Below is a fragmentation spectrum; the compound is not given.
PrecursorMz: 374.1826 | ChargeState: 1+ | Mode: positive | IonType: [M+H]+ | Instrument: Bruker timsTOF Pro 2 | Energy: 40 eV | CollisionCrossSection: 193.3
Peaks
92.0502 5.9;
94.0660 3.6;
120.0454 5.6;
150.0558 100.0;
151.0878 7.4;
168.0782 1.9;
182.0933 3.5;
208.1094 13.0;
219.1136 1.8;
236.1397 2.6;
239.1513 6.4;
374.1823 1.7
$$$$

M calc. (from [M+H]+): 374.1826 - 1.0073 = 373.1753 Da
For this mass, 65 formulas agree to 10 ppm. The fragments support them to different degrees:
C18H23N5O4 +0.9 ppm, 100%
C15H24FN5O5 -2.2 ppm, 100%
C13H24ClN9O2 +3.1 ppm, 100%
C16H28N3O5P -3.6 ppm, 100%
Tie-break: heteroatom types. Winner C18H23N5O4 (+0.9 ppm, RDBE 10); runner-up C15H24FN5O5 needs more element kinds.
Assigned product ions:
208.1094 C10H14N3O2+, loss of C8H10N2O2
182.0933 C8H12N3O2+, loss of C10H12N2O2
151.0878 C8H11N2O+, loss of C10H13N3O3
150.0558 C8H8NO2+, loss of C10H16N4O2
120.0454 C7H6NO+, loss of C11H18N4O3
94.0660 C6H8N+, loss of C12H16N4O4
92.0502 C6H6N+, loss of C12H18N4O4
Matched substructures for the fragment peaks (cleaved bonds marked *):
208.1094 *C1CCN(c2cc(=O)n(C)c(=O)n2C)C1
150.0558 *C(=O)c1ccc(C)nc1OC
120.0454 *c1ccc(C)nc1OC
94.0660 *c1ccc(C)nc1*
The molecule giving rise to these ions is COc1nc(C)ccc1C(=O)NC1CCN(c2cc(=O)n(C)c(=O)n2C)C1 (C18H23N5O4).
